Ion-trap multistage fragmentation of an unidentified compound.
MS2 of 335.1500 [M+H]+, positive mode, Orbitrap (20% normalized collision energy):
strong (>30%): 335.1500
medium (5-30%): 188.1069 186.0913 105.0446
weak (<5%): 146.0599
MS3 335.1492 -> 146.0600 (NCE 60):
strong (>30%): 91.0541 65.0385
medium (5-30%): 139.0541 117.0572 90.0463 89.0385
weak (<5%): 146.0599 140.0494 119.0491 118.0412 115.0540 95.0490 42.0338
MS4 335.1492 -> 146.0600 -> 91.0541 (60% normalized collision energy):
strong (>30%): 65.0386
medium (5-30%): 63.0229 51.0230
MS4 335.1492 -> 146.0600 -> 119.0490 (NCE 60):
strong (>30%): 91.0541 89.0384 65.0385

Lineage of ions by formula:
C19H19N4O2+ -(C10H11N3O)-> C9H8NO+ -(C2HNO)-> C7H7+
C19H19N4O2+ -(C10H11N3O)-> C9H8NO+ -(CHN)-> C8H7O+
{"formula": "C19H18N4O2", "smiles": "CC(C)C(c1nc(-c2cccnc2)no1)N1Cc2ccccc2C1=O"}
